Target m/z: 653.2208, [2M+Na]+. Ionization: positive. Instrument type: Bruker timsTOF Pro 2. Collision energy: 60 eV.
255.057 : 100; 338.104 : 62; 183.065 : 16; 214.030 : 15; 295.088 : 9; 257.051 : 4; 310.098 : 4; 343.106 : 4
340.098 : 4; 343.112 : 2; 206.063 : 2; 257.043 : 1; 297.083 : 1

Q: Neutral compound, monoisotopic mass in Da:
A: 315.1154
Q: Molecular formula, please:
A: C15H17N5OS
Q: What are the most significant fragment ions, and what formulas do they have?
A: 214.030 C10H9NNaOS+
Q: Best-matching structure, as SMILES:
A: O=C1C(SCc2nnnn2C2CC2)CCN1c1ccccc1
